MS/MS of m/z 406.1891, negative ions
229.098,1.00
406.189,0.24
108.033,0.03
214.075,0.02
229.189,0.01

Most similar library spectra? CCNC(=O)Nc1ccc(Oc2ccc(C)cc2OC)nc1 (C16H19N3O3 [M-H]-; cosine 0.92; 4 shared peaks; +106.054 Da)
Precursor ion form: [M-H]-
Neutral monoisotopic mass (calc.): 407.1957
Possible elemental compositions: C21H33Cl2F2N (+1.4 ppm), C10H28F2N9O4P (-1.5 ppm), C22H25N5O3 (+1.6 ppm), C13H32Cl2FN7O2 (-3.6 ppm), C14H32F2N3O6P (-8.1 ppm); 86 CHNOPSFCl formulas within 10 ppm
Elemental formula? C22H25N5O3
Determine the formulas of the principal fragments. 229.098 C13H13N2O2-
Propose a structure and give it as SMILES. COc1cc(C)ccc1Oc1ccc(NC(=O)NCc2cccnc2N(C)C)cn1
Which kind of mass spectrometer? Bruker timsTOF Pro 2
CE: 20 eV
CCS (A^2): 216.9
